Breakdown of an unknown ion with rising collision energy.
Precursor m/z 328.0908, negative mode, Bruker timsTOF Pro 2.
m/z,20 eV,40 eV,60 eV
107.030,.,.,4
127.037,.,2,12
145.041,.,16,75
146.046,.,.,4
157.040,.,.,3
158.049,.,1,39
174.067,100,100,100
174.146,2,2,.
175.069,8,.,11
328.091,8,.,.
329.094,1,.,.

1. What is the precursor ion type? [M-H]-
2. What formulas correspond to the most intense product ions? 174.067 C9H8N3O-; 158.049 C9H6N2O-; 145.041 C8H5N2O-; 127.037 C7H5F2-
3. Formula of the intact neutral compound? C17H13F2N3O2
4. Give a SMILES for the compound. O=C(Cc1ccc(F)c(F)c1)NCc1nc2ccccc2c(=O)[nH]1
